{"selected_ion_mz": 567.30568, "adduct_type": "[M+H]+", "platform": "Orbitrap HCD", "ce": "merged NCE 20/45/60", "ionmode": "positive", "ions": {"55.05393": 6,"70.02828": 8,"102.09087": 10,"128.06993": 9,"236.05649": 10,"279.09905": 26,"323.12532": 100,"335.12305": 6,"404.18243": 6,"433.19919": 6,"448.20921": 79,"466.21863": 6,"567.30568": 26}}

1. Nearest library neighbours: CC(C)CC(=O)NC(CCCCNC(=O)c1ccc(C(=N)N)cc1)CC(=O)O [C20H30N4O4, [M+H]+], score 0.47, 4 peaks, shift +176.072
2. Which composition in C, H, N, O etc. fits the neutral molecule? C28H38N8O5
3. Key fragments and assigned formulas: 448.20921 C23H26N7O3+; 323.12532 C16H15N6O2+; 128.06993 C6H10NO2+; 102.09087 C5H12NO+; 70.02828 C3H4NO+
4. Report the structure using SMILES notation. CC1CN(C(=O)Nc2ccc(-c3nc(N4CCOCC4)c4cnn(CCCCCCC(=O)NO)c4n3)cc2)CCO1
5. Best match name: HDACs/mTOR Inhibitor 1
